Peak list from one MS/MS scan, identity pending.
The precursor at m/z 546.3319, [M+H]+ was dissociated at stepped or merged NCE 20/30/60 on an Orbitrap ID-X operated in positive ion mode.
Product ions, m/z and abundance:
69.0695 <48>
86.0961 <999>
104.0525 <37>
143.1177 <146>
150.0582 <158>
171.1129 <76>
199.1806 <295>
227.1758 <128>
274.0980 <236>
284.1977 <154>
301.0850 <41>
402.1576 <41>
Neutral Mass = 545.3247
Precursor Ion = C25H48N5O6S+
Formula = C25H47N5O6S
Rdbe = 5
Smiles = C(NC(=O)C(NC(=O)C(N)C(C)CC)C(C)CC)C(=O)NC(CC(C)C)C(=O)NC(CCSC)C(=O)O
